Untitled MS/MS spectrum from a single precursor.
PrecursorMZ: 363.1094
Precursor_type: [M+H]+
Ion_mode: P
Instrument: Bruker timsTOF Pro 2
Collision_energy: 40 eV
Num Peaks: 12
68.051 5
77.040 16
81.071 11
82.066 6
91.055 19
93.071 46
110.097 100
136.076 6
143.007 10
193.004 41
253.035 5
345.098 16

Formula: C16H18ClF3N2O2
Smiles: O=C(NC(c1ccc(Cl)cc1)C(F)(F)F)N1CCC2CCC(O)C21
